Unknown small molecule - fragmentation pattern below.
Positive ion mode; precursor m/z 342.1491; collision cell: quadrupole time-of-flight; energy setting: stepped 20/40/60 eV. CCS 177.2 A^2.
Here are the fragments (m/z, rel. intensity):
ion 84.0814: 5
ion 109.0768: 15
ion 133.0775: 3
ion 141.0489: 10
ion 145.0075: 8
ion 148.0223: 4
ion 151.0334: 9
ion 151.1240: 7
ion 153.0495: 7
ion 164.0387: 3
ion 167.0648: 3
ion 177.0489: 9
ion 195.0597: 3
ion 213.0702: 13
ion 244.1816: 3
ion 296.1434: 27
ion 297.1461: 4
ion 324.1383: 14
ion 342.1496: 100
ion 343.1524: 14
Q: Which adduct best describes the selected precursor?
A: [M+H]+
Q: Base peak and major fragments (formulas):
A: 324.1383 C15H22N3O3S+, 296.1434 C14H22N3O2S+, 213.0702 C9H13N2O2S+, 177.0489 C9H9N2S+, 151.0334 C7H7N2S+, 145.0075 C4H5N2O2S+, 141.0489 C6H9N2S+, 109.0768 C6H9N2+
Q: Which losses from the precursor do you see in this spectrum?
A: H2O (water) to 324.1383; CH2O2 (formic acid (or H2O + CO)) to 296.1434
Q: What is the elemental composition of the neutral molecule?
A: C15H23N3O4S
Q: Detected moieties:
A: carboxylic acid; sulfonamide; piperidine; pyrazole
Q: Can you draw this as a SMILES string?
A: Cn1cc(S(=O)(=O)N2CCCC(C(=O)O)C2)c(C2CCCC2)n1
